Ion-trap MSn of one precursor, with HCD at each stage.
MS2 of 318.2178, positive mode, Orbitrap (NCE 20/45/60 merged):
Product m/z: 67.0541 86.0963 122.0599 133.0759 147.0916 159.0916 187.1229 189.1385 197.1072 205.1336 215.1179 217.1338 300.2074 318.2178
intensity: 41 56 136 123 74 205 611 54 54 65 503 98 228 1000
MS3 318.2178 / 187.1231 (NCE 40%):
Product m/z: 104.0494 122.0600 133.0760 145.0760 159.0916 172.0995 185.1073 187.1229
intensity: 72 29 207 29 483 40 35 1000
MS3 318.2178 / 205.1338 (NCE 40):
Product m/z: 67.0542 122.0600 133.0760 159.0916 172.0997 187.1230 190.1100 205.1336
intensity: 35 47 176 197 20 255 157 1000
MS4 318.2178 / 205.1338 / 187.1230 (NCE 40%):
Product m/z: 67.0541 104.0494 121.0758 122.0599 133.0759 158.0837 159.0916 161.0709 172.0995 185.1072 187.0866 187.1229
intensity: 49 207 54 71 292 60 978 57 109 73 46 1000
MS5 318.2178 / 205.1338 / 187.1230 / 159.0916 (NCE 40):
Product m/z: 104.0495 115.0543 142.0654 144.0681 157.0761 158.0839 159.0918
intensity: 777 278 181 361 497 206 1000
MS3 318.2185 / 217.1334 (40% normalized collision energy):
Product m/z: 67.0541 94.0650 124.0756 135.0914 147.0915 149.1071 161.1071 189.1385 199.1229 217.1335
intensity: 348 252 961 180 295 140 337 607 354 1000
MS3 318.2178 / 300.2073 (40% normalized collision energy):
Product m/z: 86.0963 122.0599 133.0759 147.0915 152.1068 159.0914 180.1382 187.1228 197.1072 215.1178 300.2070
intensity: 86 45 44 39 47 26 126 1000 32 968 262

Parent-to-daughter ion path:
C18H28N3O2+, minus C6H13NO2 gives C12H15N2+
C18H28N3O2+, minus C6H11NO gives C12H17N2O+, minus H2O gives C12H15N2+, minus C2H4 gives C10H11N2+
C18H28N3O2+, minus C5H11NO gives C13H17N2O+
C18H28N3O2+, minus H2O gives C18H26N3O+
{"adduct": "[M+H]+", "formula": "C18H27N3O2", "smiles": "CC(O)c1cccc(N2CCC(C(=O)N3CCCCC3)CC2)n1"}
